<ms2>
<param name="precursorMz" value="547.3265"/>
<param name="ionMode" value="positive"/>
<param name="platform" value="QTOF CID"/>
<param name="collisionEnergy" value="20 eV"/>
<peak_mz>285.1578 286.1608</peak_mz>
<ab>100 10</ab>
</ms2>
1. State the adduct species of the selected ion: [2M+Na]+
2. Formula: C15H22N2O2
